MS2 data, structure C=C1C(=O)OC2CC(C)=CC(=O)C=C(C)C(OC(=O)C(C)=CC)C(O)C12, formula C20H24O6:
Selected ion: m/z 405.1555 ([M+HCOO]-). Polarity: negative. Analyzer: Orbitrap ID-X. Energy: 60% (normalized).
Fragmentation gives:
44.9978;999 69.0342;24 99.0449;175 133.0657;20 135.0813;54
